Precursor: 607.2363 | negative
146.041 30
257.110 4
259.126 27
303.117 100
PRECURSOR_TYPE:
[2M-H]-
What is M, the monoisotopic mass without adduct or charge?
304.1223
Candidate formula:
C16H17FN2O3
Parent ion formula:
C32H33F2N4O6-
Tentative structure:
CC(C)CC(NC(=O)c1ccc(F)c2ccncc12)C(=O)O
Instrument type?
Bruker timsTOF Pro 2
Collision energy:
20/40/60 eV combined
Collision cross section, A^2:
242.0
